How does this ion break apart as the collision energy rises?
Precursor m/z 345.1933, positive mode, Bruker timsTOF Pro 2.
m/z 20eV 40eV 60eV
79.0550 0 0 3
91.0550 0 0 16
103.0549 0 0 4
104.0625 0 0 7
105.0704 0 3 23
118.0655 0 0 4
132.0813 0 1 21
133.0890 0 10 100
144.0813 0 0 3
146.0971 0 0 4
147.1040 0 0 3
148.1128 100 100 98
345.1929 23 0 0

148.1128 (C10H14N+) dominates at low energy and 133.0890 (C9H11N+) at high energy.
- Ion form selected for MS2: [M+H]+
- Annotated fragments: 148.1128 C10H14N+; 133.0890 C9H11N+; 132.0813 C9H10N+; 105.0704 C8H9+; 91.0550 C7H7+
- Identify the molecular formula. C18H24N4O3
- What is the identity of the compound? 2-(dimethylamino)-1-[2-(5-methyl-1,3,4-oxadiazol-2-yl)morpholin-4-yl]-3-phenylpropan-1-one
- Inferred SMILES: Cc1nnc(C2CN(C(=O)C(Cc3ccccc3)N(C)C)CCO2)o1
